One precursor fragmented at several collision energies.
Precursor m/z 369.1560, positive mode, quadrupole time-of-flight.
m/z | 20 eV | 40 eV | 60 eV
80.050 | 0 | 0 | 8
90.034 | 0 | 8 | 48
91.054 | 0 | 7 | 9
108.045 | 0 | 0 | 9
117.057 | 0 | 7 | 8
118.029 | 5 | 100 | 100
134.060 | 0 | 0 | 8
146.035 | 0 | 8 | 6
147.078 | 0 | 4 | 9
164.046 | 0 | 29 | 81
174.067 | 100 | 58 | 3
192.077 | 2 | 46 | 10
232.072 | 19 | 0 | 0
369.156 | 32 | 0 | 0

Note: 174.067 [C9H8N3O+] is the top peak at low CE, replaced by 118.029 [C7H4NO+] once the energy is high.
adduct: [M+H]+
formula: C19H20N4O4
smiles: CCn1nnc2cc(C(=O)OCC(=O)Nc3cc(C)ccc3OC)ccc21
